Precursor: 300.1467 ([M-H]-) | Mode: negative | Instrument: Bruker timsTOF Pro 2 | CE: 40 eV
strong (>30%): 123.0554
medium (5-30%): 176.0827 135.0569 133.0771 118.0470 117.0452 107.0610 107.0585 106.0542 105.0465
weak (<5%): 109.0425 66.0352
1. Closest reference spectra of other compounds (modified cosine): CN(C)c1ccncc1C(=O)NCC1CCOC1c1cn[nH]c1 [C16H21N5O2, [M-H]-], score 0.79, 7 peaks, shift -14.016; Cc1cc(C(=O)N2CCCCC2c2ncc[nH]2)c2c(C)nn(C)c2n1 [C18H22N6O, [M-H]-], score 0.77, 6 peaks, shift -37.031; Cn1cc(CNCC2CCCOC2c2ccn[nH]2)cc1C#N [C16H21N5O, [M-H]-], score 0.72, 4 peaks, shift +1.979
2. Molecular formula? C15H19N5O2
3. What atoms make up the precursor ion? C15H18N5O2-
4. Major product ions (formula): 176.0827 C9H10N3O-, 133.0771 C8H9N2-, 123.0554 C6H7N2O-, 107.0610 C6H7N2-, 105.0465 C6H5N2-
5. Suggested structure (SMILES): Cn1cc(C(N)=O)cc1C(=O)N1CCCCC1c1cc[nH]n1
